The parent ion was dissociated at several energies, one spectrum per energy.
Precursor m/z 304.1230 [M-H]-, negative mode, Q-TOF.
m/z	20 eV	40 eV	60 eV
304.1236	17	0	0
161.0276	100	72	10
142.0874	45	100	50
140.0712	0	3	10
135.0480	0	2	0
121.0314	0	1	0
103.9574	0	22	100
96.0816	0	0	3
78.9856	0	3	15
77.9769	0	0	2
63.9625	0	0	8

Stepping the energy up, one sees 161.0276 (C6H9O3S-) lose its lead to 103.9574 (C2O3S-).
1. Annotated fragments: 161.0276 C6H9O3S-, 142.0874 C7H12NO2-, 140.0712 C7H10NO2-, 103.9574 C2O3S-, 78.9856 CH3O2S-
2. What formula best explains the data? C13H23NO5S
3. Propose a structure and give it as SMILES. C1CN(C(=O)CS(=O)(=O)C(C)(C)C)CCC1CC(=O)O
